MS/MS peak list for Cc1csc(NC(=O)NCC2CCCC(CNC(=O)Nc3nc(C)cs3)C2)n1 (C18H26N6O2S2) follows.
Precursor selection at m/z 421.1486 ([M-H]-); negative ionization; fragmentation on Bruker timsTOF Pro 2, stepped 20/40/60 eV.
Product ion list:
421.1448 <3>
307.1238 <100>
281.1435 <44>
113.0182 <99>
CCS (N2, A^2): 202.0
